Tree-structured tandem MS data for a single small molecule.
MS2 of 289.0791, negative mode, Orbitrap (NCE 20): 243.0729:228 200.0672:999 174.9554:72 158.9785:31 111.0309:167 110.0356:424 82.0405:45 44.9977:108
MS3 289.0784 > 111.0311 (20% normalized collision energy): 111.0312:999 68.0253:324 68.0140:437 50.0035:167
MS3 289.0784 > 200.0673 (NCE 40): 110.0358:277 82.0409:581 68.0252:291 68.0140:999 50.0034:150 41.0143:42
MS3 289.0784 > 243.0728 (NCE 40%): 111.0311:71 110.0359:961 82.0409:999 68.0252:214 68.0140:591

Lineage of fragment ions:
C9H13N4O7- -(C6H10O6)-> C3H3N4O-
C9H13N4O7- -(C2H3NO3)-> C7H10N3O4-
C9H13N4O7- -(CH2O2)-> C8H11N4O5-
Which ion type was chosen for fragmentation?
[M+HCOO]-
Formula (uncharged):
C8H12N4O5
Which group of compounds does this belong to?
Organooxygen compounds / Carbohydrates and carbohydrate conjugates
Inferred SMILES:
Nc1ncn(C2OC(CO)C(O)C2O)c(=O)n1
Any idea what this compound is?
5-azacytidine
